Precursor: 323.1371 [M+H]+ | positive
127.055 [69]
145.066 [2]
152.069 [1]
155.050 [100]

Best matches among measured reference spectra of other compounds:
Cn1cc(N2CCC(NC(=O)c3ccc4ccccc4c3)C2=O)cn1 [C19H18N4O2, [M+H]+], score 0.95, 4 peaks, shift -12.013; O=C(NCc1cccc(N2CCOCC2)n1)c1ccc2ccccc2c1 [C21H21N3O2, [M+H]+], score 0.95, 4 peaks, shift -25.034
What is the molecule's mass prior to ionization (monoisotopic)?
322.1293
Candidate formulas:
C13H23ClN2O5 (+0.9 ppm), C17H17F3N2O (+1.6 ppm), C13H23ClF4O2 (-7.6 ppm); 48 CHNOPSFCl formulas within 10 ppm
Formula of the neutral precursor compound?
C17H17F3N2O
Peak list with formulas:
155.050 C11H7O+
Proposed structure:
NC1CCC(C(F)(F)F)N(C(=O)c2ccc3ccccc3c2)C1
Proposed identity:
1-(naphthalene-2-carbonyl)-6-(trifluoromethyl)piperidin-3-amine
Which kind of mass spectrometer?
Bruker timsTOF Pro 2
Collision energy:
40 eV
Collision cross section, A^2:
169.9
